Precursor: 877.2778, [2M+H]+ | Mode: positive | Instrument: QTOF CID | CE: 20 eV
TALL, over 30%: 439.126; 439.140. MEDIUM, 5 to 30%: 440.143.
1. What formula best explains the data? C19H24Cl2N6O2
2. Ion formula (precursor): C38H49Cl4N12O4+
